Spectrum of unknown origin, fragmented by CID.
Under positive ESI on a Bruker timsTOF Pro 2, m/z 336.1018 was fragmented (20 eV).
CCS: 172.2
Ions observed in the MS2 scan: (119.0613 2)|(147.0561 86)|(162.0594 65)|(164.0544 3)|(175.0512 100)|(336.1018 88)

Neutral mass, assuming [M+H]+: 336.1018 - 1.0073 = 335.0945 Da.
Mass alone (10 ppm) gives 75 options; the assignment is C15H17N3O4S, error +1.6 ppm, RDBE 9.
Top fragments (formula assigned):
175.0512 C9H7N2O2+, loss of C6H11NO2S
162.0594 C6H12NO2S+, loss of C9H6N2O2
147.0561 C8H7N2O+, loss of C7H11NO3S
These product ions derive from O=C(Cn1c(=O)[nH]c2ccccc21)N1CC2CCS(=O)(=O)C2C1, molecular formula C15H17N3O4S.
